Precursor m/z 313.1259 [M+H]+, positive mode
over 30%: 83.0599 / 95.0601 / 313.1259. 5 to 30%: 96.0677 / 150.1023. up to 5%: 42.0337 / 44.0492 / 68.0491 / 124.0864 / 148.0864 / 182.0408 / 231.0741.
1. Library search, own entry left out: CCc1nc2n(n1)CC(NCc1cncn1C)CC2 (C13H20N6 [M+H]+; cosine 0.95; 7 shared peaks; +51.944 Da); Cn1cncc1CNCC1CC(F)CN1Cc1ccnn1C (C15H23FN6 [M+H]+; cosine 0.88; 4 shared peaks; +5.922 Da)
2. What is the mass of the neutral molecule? 312.1198
3. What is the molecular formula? C14H15F3N4O
4. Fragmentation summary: 231.0741 C10H10F3N2O+, 150.1023 C8H12N3+, 124.0864 C6H10N3+, 96.0677 C5H8N2+, 95.0601 C5H7N2+, 83.0599 C4H7N2+, 68.0491 C4H6N+
5. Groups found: tertiary amine, pyridine, imidazole, trifluoromethyl
6. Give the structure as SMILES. Cn1cncc1CN1CC(Oc2ccnc(C(F)(F)F)c2)C1
7. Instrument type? Orbitrap ID-X
8. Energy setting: NCE 20/30/60 merged
